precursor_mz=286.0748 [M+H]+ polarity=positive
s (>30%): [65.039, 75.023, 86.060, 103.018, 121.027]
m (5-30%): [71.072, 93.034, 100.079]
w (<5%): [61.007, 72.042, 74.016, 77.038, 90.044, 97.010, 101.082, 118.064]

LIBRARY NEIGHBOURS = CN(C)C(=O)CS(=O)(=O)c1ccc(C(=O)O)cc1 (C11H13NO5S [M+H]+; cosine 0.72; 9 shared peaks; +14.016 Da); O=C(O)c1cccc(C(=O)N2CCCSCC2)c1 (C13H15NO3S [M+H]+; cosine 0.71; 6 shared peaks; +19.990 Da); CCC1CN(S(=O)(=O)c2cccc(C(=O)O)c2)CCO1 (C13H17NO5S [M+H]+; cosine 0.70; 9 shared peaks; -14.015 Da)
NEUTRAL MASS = 285.0671
CANDIDATE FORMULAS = C8H11F4N5S (+1.4 ppm), C12H15NO5S (+1.5 ppm), C14H17Cl2NO (-4.2 ppm), C8H8F5N5O (+9.2 ppm), C12H12FNO6 (+9.3 ppm); 35 CHNOPSFCl formulas within 10 ppm
FORMULA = C12H15NO5S
DIAGNOSTIC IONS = 77.038 = phenyl
RDBE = 6
SMILES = CC1COCCN1S(=O)(=O)c1ccc(C(=O)O)cc1
INSTRUMENT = Bruker timsTOF Pro 2
COLLISION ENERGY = 60 eV
CCS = 159.5
